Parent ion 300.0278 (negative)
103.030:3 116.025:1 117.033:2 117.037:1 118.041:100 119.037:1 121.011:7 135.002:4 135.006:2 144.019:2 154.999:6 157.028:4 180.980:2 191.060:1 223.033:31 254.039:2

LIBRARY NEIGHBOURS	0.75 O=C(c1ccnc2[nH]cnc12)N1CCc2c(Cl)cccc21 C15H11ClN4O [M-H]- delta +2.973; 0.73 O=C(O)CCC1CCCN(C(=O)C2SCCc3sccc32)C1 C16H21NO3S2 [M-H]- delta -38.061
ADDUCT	[M-H]-
NEUTRAL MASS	301.0344
FORMULA	C14H11N3OS2
SMILES	N#Cc1cnccc1NC(=O)C1SCCc2sccc21
INSTRUMENT	Bruker timsTOF Pro 2
COLLISION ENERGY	40 eV
CCS	164.9
